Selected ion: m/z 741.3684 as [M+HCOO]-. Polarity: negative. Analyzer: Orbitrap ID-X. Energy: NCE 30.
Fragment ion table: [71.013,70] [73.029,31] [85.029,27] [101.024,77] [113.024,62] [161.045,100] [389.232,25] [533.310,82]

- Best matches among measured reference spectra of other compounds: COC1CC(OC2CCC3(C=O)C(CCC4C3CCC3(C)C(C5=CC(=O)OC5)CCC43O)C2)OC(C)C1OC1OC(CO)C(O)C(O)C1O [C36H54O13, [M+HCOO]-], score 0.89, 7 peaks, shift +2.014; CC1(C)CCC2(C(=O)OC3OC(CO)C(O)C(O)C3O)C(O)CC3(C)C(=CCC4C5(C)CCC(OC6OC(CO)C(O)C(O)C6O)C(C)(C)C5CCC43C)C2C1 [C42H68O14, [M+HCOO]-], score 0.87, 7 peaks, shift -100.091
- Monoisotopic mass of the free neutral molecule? 696.3721
- Neutral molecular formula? C36H56O13
- Note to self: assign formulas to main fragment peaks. 533.310 C30H45O8-; 389.232 C23H33O5-; 161.045 C6H9O5-; 113.024 C5H5O3-; 101.024 C4H5O3-; 85.029 C4H5O2-; 73.029 C3H5O2-; 71.013 C3H3O2-
- Can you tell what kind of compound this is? Steroids and steroid derivatives / Steroid lactones
- Substructures: lactone; alcohol; methoxy; glycoside; steroid-type tetracycle
- Chemical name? Periplocin
- Proposed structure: OC1C(O)C(CO)OC(OC2C(C)OC(OC3CCC4(C)C5CCC6(C)C(C7=CC(=O)OC7)CCC6(O)C5CCC4(O)C3)CC2OC)C1O
